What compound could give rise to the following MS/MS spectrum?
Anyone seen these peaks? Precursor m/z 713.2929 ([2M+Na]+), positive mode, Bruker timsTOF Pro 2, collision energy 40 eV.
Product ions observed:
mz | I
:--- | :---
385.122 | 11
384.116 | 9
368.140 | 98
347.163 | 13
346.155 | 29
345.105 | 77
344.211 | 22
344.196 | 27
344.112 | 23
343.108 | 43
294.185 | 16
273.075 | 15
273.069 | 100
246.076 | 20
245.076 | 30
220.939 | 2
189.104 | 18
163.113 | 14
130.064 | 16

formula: C18H23N3O2S
smiles: CC(C)N(C)C(=O)C1CSCN1C(=O)Cc1c[nH]c2ccccc12
